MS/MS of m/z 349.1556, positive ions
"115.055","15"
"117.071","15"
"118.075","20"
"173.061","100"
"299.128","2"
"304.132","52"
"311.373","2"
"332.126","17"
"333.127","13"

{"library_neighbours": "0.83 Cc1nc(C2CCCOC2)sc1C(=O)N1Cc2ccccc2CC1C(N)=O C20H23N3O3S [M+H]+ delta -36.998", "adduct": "[M+H]+", "neutral_mass": "348.1474", "formula": "C21H20N2O3", "rdbe": "13", "groups": "amide; benzene ring; furan", "smiles": "Cc1cc2cc(C(=O)N3Cc4ccccc4CC3C(N)=O)oc2cc1C", "instrument": "Bruker timsTOF Pro 2", "collision_energy": "20/40/60 eV combined", "ccs": "269.5"}
